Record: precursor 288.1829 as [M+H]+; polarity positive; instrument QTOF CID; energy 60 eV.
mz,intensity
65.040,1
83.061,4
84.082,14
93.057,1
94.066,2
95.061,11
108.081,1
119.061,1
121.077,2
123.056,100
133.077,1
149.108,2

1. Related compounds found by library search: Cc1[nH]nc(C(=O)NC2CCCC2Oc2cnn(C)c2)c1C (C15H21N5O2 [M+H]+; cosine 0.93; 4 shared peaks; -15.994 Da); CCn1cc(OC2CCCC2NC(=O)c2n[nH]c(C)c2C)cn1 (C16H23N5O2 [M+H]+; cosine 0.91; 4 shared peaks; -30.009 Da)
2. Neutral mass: 287.1746
3. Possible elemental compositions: C14H26ClN3O (-2.8 ppm), C15H21N5O (+3.5 ppm), C14H25NO5 (+8.2 ppm); 10 CHNOPSFCl formulas within 10 ppm
4. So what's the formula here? C15H21N5O
5. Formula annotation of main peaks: 123.056 C6H7N2O+, 95.061 C5H7N2+, 84.082 C5H10N+, 83.061 C4H7N2+
6. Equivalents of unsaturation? 8
7. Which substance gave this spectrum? 1-(4,5-dimethyl-1H-pyrazole-3-carbonyl)-2-(1-methyl-1H-pyrazol-5-yl)piperidine
8. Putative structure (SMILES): Cc1[nH]nc(C(=O)N2CCCCC2c2ccnn2C)c1C
